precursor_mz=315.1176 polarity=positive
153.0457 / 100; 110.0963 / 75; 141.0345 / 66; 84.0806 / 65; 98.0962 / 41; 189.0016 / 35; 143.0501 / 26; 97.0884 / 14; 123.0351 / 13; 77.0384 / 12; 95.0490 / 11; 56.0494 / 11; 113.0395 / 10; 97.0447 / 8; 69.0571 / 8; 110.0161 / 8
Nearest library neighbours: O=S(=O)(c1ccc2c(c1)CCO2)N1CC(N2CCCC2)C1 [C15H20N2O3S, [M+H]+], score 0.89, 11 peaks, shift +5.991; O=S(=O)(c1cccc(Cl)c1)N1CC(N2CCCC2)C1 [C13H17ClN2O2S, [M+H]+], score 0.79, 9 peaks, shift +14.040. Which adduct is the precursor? [M+H]+. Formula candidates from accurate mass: C12H13F3N6O (+0.1 ppm), C14H19FN2O3S (+0.9 ppm), C11H20F2N2O4S (-2.7 ppm); 28 CHNOPSFCl formulas within 5 ppm. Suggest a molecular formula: C14H19FN2O3S. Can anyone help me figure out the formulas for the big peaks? 110.0963 C7H12N+, 98.0962 C6H12N+, 84.0806 C5H10N+. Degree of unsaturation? 6. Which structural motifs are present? methoxy, tertiary amine, sulfonamide, benzene ring, pyrrolidine, aryl fluoride. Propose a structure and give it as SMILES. COc1ccc(S(=O)(=O)N2CC(N3CCCC3)C2)cc1F. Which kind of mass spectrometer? Orbitrap ID-X. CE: 60% (normalized).
